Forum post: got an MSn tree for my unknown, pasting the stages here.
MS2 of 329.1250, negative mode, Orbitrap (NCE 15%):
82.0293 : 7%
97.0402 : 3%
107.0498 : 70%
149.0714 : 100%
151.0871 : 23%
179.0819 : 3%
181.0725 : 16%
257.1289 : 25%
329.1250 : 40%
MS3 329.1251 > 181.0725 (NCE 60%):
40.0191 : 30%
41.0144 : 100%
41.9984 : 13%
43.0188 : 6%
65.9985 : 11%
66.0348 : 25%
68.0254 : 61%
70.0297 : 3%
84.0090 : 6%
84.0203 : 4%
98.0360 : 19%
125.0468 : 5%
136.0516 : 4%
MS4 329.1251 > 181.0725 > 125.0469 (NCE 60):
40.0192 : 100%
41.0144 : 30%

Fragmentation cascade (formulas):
C16H17N4O4- -(C9H8O2)-> C7H9N4O2- -(C3H4O)-> C4H5N4O-
Adduct	[M-H]-
Formula	C16H18N4O4
Smiles	n1nc(C(=O)N2CCC(OCc3ccccc3)C2)cn1CC(=O)O
